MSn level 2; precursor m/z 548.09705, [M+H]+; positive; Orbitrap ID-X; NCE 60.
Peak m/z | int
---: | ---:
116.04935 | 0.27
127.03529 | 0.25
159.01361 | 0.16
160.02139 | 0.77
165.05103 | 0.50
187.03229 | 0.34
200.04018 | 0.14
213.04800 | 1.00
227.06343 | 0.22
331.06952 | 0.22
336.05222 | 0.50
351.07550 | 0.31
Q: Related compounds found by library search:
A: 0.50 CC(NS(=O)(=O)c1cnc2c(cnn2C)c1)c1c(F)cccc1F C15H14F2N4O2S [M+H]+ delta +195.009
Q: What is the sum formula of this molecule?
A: C23H20F2N5O5PS
Q: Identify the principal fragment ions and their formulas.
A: 213.04800 C12H9N2S+; 187.03229 C10H7N2S+; 160.02139 C9H6NS+
Q: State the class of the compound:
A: Benzene and substituted derivatives / Phenylpropanes
Q: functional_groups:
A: nitrile, phosphate, benzene ring, thiazole, aryl fluoride
Q: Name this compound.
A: Fosravuconazole
Q: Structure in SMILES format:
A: CC(c1nc(-c2ccc(C#N)cc2)cs1)C(Cn1cncn1)(OCOP(=O)(O)O)c1ccc(F)cc1F
